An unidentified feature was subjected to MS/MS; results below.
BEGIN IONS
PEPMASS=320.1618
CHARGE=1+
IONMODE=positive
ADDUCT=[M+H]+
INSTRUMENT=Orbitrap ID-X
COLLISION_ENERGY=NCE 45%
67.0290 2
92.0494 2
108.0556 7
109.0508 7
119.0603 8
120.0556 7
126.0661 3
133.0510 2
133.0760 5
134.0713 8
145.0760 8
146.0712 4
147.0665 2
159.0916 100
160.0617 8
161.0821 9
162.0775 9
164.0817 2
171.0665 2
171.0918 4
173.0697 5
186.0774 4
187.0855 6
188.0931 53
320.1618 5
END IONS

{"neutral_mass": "319.1545", "precursor_ion": "C17H18N7+", "fragments": "188.0931 C9H10N5+, 161.0821 C8H9N4+, 159.0916 C10H11N2+", "formula": "C17H17N7", "groups": "aniline nitrogen, benzene ring, imidazole, pyrimidine", "smiles": "Cc1cc(N2CC(n3c(C)nc4ccccc43)C2)n2ncnc2n1"}
